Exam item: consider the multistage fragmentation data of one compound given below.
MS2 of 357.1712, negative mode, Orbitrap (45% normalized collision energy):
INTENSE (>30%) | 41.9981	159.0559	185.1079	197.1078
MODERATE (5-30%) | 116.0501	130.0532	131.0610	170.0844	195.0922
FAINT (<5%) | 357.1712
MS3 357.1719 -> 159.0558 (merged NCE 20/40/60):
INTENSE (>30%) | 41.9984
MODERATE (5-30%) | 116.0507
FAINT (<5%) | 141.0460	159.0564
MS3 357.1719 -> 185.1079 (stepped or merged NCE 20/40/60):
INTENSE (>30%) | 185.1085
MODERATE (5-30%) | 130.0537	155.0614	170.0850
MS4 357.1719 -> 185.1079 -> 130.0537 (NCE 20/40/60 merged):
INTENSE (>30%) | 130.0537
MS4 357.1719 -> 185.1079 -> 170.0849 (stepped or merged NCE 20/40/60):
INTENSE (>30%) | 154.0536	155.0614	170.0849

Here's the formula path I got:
C22H21N4O- -(C13H14N2)-> C9H7N2O-
C22H21N4O- -(C10H8N2O)-> C12H13N2- -(C4H7)-> C8H6N2-
C22H21N4O- -(C10H8N2O)-> C12H13N2- -(CH3)-> C11H10N2-
ADDUCT: [M-H]-
FORMULA: C22H22N4O
SMILES: c1cccc2[nH]c(CC3CCN(C(=O)c4ccc(C#N)cc4C)CC3)nc12
